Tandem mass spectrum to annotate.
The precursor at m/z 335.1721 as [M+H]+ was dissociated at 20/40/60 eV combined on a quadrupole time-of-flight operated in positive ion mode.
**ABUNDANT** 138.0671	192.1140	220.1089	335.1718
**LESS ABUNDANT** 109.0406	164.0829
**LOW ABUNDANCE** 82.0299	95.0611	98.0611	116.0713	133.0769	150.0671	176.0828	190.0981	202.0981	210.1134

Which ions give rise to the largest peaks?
220.1089 C11H14N3O2+; 192.1140 C10H14N3O+; 138.0671 C6H8N3O+
What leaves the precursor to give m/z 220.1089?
C5H9NO2
Which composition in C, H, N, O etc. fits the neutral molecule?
C16H22N4O4
Sum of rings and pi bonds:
8
Best-matching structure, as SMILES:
C1CC(C(=O)N2CCC(C(=O)O)C2)CCN1c1nccc(OC)n1
